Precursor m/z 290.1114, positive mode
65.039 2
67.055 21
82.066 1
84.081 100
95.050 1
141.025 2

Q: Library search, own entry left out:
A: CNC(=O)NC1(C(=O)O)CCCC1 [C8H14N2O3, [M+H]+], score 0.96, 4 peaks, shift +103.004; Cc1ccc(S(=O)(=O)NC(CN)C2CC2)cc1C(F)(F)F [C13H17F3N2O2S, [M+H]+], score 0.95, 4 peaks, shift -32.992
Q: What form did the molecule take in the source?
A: [M+H]+
Q: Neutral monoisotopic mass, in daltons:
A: 289.1038
Q: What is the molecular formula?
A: C12H14F3N3O2
Q: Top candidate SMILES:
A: NC1(C(=O)Nc2cc(C(F)(F)F)c[nH]c2=O)CCCC1
Q: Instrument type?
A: Bruker timsTOF Pro 2
Q: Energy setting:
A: 60 eV
Q: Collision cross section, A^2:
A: 163.7
